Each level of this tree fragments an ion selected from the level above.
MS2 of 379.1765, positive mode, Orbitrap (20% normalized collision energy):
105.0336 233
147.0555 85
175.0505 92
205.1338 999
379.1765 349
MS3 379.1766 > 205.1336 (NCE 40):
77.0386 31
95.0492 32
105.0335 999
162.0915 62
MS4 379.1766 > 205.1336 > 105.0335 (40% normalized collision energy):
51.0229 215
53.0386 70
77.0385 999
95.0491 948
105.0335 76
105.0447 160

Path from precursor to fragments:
C21H23N4O3+ -(C9H6N2O2)-> C12H17N2O+ -(C5H12N2)-> C7H5O+
ADDUCT: [M+H]+
FORMULA: C21H22N4O3
SMILES: O=C(Cn1c(=O)[nH]c2ccccc21)N1CCCN(C(=O)c2ccccc2)CC1
